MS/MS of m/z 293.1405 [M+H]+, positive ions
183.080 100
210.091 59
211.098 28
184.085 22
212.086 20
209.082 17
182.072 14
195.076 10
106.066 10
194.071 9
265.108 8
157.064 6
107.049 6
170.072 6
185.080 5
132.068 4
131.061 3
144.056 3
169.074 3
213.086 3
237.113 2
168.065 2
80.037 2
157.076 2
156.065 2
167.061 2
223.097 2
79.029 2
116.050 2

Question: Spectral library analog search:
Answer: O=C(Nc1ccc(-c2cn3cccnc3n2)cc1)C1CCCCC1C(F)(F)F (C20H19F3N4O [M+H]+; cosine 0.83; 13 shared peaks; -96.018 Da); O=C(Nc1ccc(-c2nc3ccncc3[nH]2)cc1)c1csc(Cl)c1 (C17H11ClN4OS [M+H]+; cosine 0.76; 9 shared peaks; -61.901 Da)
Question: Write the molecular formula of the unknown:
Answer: C17H16N4O
Question: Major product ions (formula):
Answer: 265.108 C15H13N4O+; 209.082 C12H9N4+; 194.071 C12H8N3+; 157.064 C11H9O+; 106.066 C7H8N+
Question: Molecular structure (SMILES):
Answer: O=C(Nc1ccc(-c2cn3cccnc3n2)cc1)C1CCC1
Question: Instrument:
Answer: Bruker timsTOF Pro 2
Question: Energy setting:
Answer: 60 eV
Question: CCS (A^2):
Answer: 177.1
